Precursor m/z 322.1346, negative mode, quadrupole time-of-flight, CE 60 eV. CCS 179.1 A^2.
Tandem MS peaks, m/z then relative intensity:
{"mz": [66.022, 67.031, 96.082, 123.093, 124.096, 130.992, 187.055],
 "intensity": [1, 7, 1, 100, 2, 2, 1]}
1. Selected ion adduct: [M-H]-
2. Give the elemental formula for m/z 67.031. C3H3N2-
3. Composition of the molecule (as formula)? C14H21N5O2S
4. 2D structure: O=S(=O)(Nc1[nH]nc(C2CC2)c1C)c1cnn(C(C)(C)C)c1
5. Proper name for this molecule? 1-tert-butyl-N-(3-cyclopropyl-4-methyl-1H-pyrazol-5-yl)-1H-pyrazole-4-sulfonamide
